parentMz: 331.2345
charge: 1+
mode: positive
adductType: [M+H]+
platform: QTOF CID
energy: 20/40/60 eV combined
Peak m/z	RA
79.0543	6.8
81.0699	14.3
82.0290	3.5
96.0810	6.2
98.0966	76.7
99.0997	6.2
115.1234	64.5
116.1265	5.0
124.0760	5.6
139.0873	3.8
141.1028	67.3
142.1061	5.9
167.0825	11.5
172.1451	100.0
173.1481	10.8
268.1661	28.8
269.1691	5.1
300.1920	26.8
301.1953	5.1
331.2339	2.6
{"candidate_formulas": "C15H30N4O4 (+1.6 ppm), C16H26N8 (-2.5 ppm), C10H28F2N8O2 (-9.4 ppm), C11H26N10O2 (+9.7 ppm); 10 CHNOPSFCl formulas within 10 ppm", "formula": "C15H30N4O4", "rdbe": "3", "smiles": "CNC(=O)NCC1CCCCN1C(=O)NC(CCOC)COC", "name": "N-(1,4-dimethoxybutan-2-yl)-2-{[(methylcarbamoyl)amino]methyl}piperidine-1-carboxamide"}
